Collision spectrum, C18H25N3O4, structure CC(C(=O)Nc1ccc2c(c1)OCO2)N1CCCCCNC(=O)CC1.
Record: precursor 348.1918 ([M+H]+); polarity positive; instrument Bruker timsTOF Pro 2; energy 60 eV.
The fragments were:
Large: m/z 84.0808 86.0964 98.0964 112.1121 150.0549 [C8H8NO2+] 183.1494 [C10H19N2O+]
Medium: m/z 69.0700 72.0809 98.0601 106.0651 [C7H8N+] 110.0968 134.0599 [C8H8NO+]
